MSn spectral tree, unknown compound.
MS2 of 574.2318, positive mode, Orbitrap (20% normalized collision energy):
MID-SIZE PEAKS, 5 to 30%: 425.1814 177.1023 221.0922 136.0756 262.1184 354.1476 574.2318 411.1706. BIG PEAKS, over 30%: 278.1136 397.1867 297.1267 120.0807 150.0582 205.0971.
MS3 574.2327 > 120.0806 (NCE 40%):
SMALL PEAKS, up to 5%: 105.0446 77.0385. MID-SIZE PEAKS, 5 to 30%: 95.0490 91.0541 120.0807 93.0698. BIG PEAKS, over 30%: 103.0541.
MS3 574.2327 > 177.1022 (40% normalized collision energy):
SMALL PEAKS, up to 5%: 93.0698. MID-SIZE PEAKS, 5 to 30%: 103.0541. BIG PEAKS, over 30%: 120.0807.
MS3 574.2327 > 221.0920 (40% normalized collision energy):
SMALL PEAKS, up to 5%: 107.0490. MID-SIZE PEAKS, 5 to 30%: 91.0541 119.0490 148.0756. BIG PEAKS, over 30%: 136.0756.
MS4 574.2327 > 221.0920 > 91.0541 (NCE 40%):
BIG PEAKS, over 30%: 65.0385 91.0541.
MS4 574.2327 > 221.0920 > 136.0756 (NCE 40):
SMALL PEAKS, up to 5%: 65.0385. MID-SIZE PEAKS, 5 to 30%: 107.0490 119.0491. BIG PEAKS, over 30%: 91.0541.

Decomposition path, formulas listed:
C27H36N5O7S+ -(C19H26N4O7S)-> C8H10N+
C27H36N5O7S+ -(C17H23N3O6S)-> C10H13N2O+
C27H36N5O7S+ -(C16H23N3O4S)-> C11H13N2O3+ -(C4H6N2O3)-> C7H7+
C27H36N5O7S+ -(C16H23N3O4S)-> C11H13N2O3+ -(C3H3NO2)-> C8H10NO+
1. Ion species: [M+H]+
2. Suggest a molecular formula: C27H35N5O7S
3. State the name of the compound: MET-enkephalin
4. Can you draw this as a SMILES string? CSCCC(NC(=O)C(Cc1ccccc1)NC(=O)CNC(=O)CNC(=O)C(N)Cc1ccc(O)cc1)C(=O)O
